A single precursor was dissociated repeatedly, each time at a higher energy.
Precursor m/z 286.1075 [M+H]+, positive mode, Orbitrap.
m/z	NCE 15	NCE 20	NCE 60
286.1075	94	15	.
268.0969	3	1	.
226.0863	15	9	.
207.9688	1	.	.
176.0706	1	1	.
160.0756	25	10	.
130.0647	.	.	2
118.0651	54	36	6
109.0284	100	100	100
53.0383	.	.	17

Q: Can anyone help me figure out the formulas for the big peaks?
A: 226.0863 C14H12NO2+; 160.0756 C10H10NO+; 118.0651 C8H8N+; 109.0284 C6H5O2+; 53.0383 C4H5+
Q: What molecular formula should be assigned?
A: C16H15NO4
Q: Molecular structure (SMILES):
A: Cc1ccc(C(=O)N2CC(CC(=O)O)c3ccccc32)o1
